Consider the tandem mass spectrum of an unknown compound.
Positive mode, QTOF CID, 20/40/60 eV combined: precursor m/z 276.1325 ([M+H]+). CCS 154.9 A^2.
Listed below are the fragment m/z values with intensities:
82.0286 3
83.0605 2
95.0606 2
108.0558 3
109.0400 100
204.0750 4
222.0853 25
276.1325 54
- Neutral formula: C12H16F3N3O
- Molecular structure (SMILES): Cn1cc(C(=O)N(CCC(F)(F)F)C2CCC2)cn1
- Best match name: N-cyclobutyl-1-methyl-N-(3,3,3-trifluoropropyl)-1H-pyrazole-4-carboxamide
